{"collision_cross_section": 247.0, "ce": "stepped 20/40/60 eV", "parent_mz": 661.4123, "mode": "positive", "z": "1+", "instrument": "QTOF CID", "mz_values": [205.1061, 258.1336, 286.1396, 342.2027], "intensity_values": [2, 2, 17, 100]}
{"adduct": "[2M+Na]+", "formula": "C15H25N7O", "smiles": "CC(C)(C)n1ncnc1CN1CCCC(O)(Cn2ccnn2)C1"}
